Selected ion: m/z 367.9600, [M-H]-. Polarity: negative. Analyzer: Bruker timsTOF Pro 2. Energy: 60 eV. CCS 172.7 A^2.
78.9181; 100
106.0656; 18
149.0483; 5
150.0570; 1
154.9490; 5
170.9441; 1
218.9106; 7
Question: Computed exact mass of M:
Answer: 368.9670
Question: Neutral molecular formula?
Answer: C14H12BrNO4S
Question: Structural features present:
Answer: carboxylic acid; aniline nitrogen; sulfonamide; benzene ring; aryl bromide
Question: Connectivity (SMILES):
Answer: Cc1cc(C(=O)O)ccc1NS(=O)(=O)c1cccc(Br)c1
